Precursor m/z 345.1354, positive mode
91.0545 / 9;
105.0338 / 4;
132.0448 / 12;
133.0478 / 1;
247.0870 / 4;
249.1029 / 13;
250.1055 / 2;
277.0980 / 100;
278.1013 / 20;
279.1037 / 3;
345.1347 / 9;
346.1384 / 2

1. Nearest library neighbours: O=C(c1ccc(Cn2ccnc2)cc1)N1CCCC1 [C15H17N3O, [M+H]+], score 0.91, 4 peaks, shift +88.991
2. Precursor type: [M+H]+
3. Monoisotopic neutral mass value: 344.1273
4. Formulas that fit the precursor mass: C20H16N4O2 (+2.3 ppm), C14H18F2N4O4 (-4.3 ppm), C17H22F2O3S (+6.8 ppm), C12H23ClF2N4OS (+9.3 ppm); 72 CHNOPSFCl formulas within 10 ppm
5. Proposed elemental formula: C20H16N4O2
6. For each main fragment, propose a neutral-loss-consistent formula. 277.0980 C17H13N2O2+; 249.1029 C16H13N2O+; 247.0870 C16H11N2O+; 132.0448 C8H6NO+; 105.0338 C7H5O+; 91.0545 C7H7+
7. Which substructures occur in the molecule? amide; benzene ring; pyrazole
8. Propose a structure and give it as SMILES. O=C(Nc1ccccc1Cn1cccn1)c1cc(-c2ccccc2)on1
9. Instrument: Bruker timsTOF Pro 2
10. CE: 20 eV
11. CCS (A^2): 184.7
